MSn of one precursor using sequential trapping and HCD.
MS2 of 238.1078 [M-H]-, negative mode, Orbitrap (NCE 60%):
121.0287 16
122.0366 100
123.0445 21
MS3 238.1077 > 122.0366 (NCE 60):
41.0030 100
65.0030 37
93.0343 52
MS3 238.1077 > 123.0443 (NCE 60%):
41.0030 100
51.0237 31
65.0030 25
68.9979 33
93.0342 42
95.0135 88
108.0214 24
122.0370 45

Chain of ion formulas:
C12H16NO4- -(C5H10NO2)-> C7H6O2-
C12H16NO4- -(C5H9NO2)-> C7H7O2-
Top-ranked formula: C12H17NO4. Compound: Methyldopate. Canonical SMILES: CCOC(=O)C(C)(N)Cc1ccc(O)c(O)c1.
